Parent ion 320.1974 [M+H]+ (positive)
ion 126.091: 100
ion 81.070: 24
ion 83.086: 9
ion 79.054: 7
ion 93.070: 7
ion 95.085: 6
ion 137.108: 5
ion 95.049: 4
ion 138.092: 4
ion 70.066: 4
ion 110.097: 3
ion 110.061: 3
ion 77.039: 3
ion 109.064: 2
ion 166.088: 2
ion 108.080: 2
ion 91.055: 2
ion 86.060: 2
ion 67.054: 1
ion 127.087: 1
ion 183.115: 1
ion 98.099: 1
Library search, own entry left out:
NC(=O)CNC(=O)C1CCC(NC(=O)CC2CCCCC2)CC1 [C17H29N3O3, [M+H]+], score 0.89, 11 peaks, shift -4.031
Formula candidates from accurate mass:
C10H25N9OS (-0.5 ppm), C17H25N3O3 (+1.7 ppm), C15H30NO4P (-3.5 ppm), C17H28ClF2N (+7.2 ppm); 16 CHNOPSFCl formulas within 10 ppm
Neutral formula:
C17H25N3O3
RDBE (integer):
7
Which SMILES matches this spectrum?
O=C(NC1CCC(C(=O)N2CC(=O)N(C3CC3)C2)CC1)C1CC1
MS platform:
Bruker timsTOF Pro 2
Which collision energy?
60 eV
CCS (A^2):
185.3
